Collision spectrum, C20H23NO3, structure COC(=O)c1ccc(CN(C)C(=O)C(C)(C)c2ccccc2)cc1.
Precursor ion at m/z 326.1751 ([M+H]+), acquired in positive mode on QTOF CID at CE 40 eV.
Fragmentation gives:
- TALL (over 30%): 149.0601 / 121.0652
- MEDIUM (5 to 30%): 119.0861 / 91.0543
- SHORT (up to 5%): 118.0418 / 131.0864
